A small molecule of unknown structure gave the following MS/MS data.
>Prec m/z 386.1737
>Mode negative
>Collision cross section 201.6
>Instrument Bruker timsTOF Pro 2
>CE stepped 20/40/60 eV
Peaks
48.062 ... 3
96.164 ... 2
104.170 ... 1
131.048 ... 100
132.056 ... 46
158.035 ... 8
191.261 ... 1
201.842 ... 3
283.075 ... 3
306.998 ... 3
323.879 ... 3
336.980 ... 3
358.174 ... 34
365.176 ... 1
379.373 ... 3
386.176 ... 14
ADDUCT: [M-H]-
FORMULA: C21H21N7O
GROUPS: amide; benzene ring; pyrazole
SMILES: Cc1nn(-c2ccccc2)c(C)c1CCC(=O)Nc1cccc(-n2cnnn2)c1
